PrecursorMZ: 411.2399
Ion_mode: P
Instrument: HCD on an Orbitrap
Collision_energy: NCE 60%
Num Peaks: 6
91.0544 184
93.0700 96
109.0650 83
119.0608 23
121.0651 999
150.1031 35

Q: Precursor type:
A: [M+H]+
Q: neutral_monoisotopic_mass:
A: 410.2318
Q: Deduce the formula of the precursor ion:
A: C23H31N4O3+
Q: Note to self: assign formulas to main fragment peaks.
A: 121.0651 C8H9O+, 93.0700 C7H9+, 91.0544 C7H7+
Q: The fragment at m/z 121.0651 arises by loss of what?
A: C15H22N4O2
Q: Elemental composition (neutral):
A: C23H30N4O3
Q: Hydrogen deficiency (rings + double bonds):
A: 11
Q: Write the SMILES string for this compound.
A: COc1ccccc1C1(C(=O)NC2CCCN(c3ccn(C)n3)C2=O)CCCCC1
